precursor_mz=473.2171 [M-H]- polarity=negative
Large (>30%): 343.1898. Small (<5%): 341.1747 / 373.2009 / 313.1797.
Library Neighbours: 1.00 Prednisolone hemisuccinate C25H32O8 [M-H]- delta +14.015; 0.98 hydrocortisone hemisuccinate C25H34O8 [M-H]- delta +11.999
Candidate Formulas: C13H35N10O5PS (-1.4 ppm), C23H40ClN2O2PS (+1.5 ppm), C26H34O8 (-2.1 ppm), C22H45Cl2O2PS (-2.4 ppm); 98 CHNOPSFCl formulas within 5 ppm
Formula: C26H34O8
Rdbe: 10
Class: Pregnane steroids
Groups: carboxylic acid; ester; ketone; alcohol; steroid-type tetracycle
Name: Methylprednisolone hemisuccinate
Smiles: CC1CC2C(C(O)CC3(C)C2CCC3(O)C(=O)COC(=O)CCC(=O)O)C2(C)C=CC(=O)C=C12
Instrument: Orbitrap ID-X
Collision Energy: NCE 20
